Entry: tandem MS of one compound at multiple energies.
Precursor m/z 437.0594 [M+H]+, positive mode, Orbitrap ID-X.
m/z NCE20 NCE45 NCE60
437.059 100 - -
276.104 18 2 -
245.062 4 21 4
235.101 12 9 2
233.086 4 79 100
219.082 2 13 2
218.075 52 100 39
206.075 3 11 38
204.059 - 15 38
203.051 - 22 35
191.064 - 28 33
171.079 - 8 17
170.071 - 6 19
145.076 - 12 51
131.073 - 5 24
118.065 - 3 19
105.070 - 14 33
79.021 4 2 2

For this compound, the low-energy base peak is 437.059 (C19H19Cl2N4O2S+) and the high-energy base peak is 233.086 (C11H13N4S+).
{"formula": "C19H18Cl2N4O2S", "smiles": "c1(SC)nnc(CNC(=O)COc2ccc(Cl)cc2Cl)n1-c1cccc(C)c1"}
